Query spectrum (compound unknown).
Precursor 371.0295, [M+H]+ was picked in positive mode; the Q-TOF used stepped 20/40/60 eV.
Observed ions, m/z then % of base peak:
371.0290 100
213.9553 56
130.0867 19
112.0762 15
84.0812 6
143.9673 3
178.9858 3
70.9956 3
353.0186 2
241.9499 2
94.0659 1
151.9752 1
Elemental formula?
C15H15ClN2O3S2
Structural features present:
carboxylic acid; amide; piperidine; thiophene; thiazole; aryl chloride
Structure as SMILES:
O=C(O)C1CCN(C(=O)Cc2csc(-c3ccc(Cl)s3)n2)CC1
Name:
1-{2-[2-(5-chlorothiophen-2-yl)-1,3-thiazol-4-yl]acetyl}piperidine-4-carboxylic acid
